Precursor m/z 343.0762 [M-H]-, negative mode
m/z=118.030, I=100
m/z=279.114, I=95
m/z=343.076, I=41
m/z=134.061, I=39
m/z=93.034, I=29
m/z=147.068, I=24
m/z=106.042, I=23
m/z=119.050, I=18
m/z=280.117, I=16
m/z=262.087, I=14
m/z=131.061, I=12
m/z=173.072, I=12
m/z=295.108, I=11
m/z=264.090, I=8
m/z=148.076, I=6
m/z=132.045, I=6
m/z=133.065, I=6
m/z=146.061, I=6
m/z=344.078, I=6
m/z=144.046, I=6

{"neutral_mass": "344.0831", "formula": "C17H16N2O4S", "rdbe": "11", "smiles": "O=S(=O)(Cc1noc2ccccc12)NC1COc2ccccc2C1", "name": "1-(1,2-benzoxazol-3-yl)-N-(3,4-dihydro-2H-1-benzopyran-3-yl)methanesulfonamide", "instrument": "Bruker timsTOF Pro 2", "collision_energy": "20/40/60 eV combined", "ccs": "188.5"}
